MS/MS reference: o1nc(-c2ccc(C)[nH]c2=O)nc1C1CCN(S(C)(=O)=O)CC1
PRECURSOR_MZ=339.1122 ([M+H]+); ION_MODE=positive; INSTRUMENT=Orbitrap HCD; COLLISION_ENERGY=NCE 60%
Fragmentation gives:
mz | INTENSITY
55.0540 | 6
56.0493 | 7
68.0492 | 2
82.0648 | 13
83.0726 | 8
84.0804 | 100
95.0600 | 3
98.0598 | 2
105.0444 | 6
108.0110 | 11
122.0709 | 3
123.0550 | 3
132.0554 | 3
150.0659 | 42
162.0582 | 7
